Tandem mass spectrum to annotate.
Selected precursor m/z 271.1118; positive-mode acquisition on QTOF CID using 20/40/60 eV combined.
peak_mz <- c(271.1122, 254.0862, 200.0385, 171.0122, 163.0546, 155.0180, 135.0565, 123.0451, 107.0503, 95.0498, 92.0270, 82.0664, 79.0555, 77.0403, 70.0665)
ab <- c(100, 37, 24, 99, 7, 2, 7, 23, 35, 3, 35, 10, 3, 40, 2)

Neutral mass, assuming [M+H]+: 271.1118 - 1.0073 = 270.1045 Da.
Elemental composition C12H18N2O3S (+2.6 ppm, RDBE 5), picked from 28 formulas within 10 ppm.
Assign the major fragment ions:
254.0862 C12H16NO3S+, loss of ammonia (H3N)
200.0385 C8H10NO3S+, loss of C4H9N
171.0122 C7H7O3S+, loss of C5H12N2
163.0546 C5H11N2O2S+, loss of C7H8O
107.0503 C7H7O+, loss of C5H12N2O2S
92.0270 C6H4O+, loss of C6H15N2O2S
82.0664 C5H8N+, loss of C7H11NO3S
Q: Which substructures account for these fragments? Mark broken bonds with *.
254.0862 *CC1CCN(S(=O)(=O)c2ccc(OC)cc2)C1
171.0122 *S(=O)(=O)c1ccc(OC)cc1
163.0546 *S(=O)(=O)N1CCC(CN)C1
107.0503 *c1ccc(OC)cc1
The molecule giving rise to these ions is COc1ccc(S(=O)(=O)N2CCC(CN)C2)cc1 (C12H18N2O3S).
